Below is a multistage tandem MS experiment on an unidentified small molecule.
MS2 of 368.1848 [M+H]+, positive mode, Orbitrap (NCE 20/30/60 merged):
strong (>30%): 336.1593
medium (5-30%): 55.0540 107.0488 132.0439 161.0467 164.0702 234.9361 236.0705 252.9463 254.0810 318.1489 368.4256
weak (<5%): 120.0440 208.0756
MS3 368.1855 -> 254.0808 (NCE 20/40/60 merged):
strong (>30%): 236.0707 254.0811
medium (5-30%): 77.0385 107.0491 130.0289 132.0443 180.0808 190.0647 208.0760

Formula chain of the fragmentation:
C22H26NO4+ -(C7H14O)-> C15H12NO3+
{"formula": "C22H25NO4", "smiles": "COC(=O)c1ccccc1NC(=O)COc1ccc(C2CCCCC2)cc1"}
